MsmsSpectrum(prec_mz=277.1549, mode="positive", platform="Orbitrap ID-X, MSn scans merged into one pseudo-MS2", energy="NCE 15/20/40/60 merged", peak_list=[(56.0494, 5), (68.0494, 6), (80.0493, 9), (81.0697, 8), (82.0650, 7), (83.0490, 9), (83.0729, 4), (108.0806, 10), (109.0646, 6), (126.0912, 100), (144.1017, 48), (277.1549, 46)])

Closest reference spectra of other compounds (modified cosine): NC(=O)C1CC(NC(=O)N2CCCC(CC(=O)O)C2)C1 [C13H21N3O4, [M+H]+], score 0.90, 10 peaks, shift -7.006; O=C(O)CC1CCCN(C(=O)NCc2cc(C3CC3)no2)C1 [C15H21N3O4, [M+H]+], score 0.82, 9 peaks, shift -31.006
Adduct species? [M+H]+
Which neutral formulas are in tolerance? C15H20N2O3 (+0.8 ppm), C13H22F2N2S (+1.6 ppm), C8H20N8OS (-1.6 ppm), C9H21N6O2P (+4.6 ppm); 6 CHNOPSFCl formulas within 5 ppm
Molecular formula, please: C15H20N2O3
Predicted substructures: carboxylic acid, urea, benzene ring, piperidine
Best-matching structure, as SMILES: Cc1cccc(NC(=O)N2CCCC(CC(=O)O)C2)c1
